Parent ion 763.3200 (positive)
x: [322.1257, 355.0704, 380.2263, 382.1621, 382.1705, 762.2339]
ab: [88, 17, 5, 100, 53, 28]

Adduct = [2M+H]+
Formula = C18H19N7O3
Fragments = 382.1621 C18H20N7O3+
Instrument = Bruker timsTOF Pro 2
Collision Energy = 20/40/60 eV combined
Ccs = 233.2
